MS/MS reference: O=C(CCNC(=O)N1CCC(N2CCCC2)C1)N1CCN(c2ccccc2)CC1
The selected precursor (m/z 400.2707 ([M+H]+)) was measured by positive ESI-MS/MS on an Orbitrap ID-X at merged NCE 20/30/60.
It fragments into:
70.0652 / 8 <C4H8N+>
72.0809 / 3 <C4H10N+>
96.0810 / 2 <C6H10N+>
113.1076 / 32 <C6H13N2+>
120.0812 / 3 <C8H10N+>
139.0871 / 4 <C7H11N2O+>
141.1384 / 100
163.1236 / 7 <C10H15N2+>
167.0824 / 2 <C8H11N2O2+>
167.1187 / 4 <C9H15N2O+>
238.1550 / 3 <C12H20N3O2+>
260.1395 / 3 <C14H18N3O2+>
